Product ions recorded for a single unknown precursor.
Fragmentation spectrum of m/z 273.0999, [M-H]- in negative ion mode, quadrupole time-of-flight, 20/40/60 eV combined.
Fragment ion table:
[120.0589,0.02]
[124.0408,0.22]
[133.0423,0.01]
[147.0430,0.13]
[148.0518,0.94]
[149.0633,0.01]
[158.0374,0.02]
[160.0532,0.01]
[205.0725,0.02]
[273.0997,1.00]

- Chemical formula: C13H14N4O3
- Give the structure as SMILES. c12cc(NC(=O)CNC(=O)C3CC3)ccc1[nH]c(=O)[nH]2
